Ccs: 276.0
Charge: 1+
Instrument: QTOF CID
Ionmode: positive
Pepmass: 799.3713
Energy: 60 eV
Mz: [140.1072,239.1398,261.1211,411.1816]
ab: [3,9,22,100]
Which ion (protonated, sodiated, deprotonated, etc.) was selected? [2M+Na]+. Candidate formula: C20H25FN4O3. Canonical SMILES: CCN1CCN(C(=O)CCc2nc(-c3ccc(F)c(C)c3)no2)C(C)(C)C1=O.
